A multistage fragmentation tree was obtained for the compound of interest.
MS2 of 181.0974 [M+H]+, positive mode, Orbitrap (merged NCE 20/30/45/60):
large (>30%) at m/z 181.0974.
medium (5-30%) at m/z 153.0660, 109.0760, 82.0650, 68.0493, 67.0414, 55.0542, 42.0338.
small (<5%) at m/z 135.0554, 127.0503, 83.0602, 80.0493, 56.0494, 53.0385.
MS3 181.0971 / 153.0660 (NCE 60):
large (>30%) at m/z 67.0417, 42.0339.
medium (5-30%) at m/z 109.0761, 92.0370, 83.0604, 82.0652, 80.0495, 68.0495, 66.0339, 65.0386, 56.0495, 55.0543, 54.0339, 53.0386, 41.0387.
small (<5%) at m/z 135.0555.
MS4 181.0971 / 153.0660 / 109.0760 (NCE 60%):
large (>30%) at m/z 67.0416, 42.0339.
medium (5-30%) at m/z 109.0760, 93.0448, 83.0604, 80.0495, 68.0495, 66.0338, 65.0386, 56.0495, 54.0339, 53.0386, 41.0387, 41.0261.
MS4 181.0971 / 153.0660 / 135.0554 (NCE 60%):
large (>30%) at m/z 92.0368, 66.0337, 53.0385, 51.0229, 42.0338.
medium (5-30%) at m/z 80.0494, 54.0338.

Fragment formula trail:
C9H13N2O2+, minus C2H4 gives C7H9N2O2+, minus CO2 gives C6H9N2+
C9H13N2O2+, minus C2H4 gives C7H9N2O2+, minus H2O gives C7H7N2O+
Formula	C9H12N2O2
Smiles	Cn1ncc(C2CCC2)c1C(=O)O
